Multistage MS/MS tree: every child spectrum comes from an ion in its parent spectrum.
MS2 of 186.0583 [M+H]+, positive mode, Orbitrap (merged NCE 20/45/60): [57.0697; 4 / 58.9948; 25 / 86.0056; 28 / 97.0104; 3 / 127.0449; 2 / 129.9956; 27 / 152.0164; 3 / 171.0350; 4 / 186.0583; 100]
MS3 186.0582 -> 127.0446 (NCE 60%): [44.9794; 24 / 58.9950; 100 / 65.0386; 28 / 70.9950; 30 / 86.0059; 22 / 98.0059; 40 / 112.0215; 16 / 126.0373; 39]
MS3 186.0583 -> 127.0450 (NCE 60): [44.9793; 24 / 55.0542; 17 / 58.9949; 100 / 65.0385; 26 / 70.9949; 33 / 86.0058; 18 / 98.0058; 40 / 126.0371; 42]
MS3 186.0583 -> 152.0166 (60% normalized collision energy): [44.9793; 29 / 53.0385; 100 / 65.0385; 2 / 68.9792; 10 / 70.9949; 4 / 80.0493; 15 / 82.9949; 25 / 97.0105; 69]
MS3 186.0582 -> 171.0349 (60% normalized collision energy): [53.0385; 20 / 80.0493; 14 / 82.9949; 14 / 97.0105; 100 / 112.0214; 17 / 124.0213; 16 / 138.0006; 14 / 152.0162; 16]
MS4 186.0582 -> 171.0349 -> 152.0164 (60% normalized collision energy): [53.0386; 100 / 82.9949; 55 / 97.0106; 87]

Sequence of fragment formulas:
C8H12NO2S+ -(C2H3O2)-> C6H9NS+
C8H12NO2S+ -(C2H3O2)-> C6H9NS+
C8H12NO2S+ -(CH6O)-> C7H6NOS+
C8H12NO2S+ -(CH3)-> C7H9NO2S+ -(H3O)-> C7H6NOS+
FORMULA	C8H11NO2S
SMILES	CC(C)(C)c1ncsc1C(=O)O
